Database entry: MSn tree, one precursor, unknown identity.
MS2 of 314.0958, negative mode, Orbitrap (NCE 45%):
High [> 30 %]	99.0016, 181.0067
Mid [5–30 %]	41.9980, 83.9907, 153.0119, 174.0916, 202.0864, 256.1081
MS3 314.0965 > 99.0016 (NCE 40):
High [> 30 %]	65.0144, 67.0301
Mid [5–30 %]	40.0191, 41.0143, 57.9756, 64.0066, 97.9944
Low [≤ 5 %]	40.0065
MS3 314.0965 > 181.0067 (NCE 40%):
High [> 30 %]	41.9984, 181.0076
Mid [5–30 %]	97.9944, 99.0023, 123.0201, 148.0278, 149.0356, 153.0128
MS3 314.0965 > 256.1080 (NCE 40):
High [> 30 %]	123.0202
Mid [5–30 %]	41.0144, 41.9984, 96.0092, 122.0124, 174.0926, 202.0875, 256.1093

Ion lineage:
C16H16N3O2S- -(C13H13NO2)-> C3H3N2S-
C16H16N3O2S- -(C9H11N)-> C7H5N2O2S-
C16H16N3O2S- -(C2H2S)-> C14H14N3O2-
{"adduct": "[M-H]-", "formula": "C16H17N3O2S", "smiles": "Cc1cc(C)cc(N2CC(C(=O)Nc3nccs3)CC2=O)c1"}
